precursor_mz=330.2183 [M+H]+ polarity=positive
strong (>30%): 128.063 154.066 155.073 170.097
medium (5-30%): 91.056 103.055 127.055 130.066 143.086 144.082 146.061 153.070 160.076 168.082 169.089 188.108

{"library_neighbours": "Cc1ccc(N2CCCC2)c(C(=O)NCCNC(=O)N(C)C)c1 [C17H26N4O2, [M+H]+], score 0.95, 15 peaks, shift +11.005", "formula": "C19H27N3O2", "fragments": "188.108 C12H14NO+; 170.097 C12H12N+; 168.082 C12H10N+; 155.073 C11H9N+; 154.066 C11H8N+; 146.061 C9H8NO+; 143.086 C11H11+; 128.063 C10H8+", "rdbe": "8", "groups": "amide, lactam, aniline nitrogen, benzene ring, pyrrolidine", "smiles": "Cc1ccc(N2CCCC2)c(C(=O)NC2CCC(=O)NC2(C)C)c1", "instrument": "Bruker timsTOF Pro 2", "collision_energy": "60 eV", "ccs": "186.2"}
